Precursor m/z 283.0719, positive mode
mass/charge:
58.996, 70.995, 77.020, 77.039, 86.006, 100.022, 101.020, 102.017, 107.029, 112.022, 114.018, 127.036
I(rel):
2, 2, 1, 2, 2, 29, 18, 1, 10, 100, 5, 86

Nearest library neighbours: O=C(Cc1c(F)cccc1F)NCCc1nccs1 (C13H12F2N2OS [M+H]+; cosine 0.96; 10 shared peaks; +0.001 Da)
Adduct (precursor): [M+H]+
Formulas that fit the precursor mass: C9H16Cl2N4O2 (-1.4 ppm), C13H12F2N2OS (+2.8 ppm), C11H17F2O2PS (-3.1 ppm), C13H15O5P (-3.9 ppm), C14H15ClO4 (-4.5 ppm); 46 CHNOPSFCl formulas within 10 ppm
Give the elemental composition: C13H12F2N2OS
Report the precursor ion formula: C13H13F2N2OS+
SMILES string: O=C(Cc1ccc(F)c(F)c1)NCCc1nccs1
Which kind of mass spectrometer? Bruker timsTOF Pro 2
Energy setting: 60 eV
Collision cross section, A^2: 162.6
